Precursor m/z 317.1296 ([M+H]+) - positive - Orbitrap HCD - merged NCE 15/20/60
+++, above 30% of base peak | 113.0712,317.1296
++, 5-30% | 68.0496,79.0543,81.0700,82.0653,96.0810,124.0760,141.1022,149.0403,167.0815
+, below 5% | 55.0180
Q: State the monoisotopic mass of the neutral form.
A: 316.1223
Q: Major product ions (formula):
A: 149.0403 C9H6FO+; 141.1022 C7H13N2O+; 113.0712 C5H9N2O+
Q: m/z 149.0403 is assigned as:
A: C9H6FO+
Q: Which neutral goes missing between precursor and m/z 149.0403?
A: C8H12N2O2
Q: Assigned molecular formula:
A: C17H17FN2O3
Q: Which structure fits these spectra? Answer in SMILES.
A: O=C1CC2(CCN(C(=O)Cc3coc4cc(F)ccc34)C2)CN1
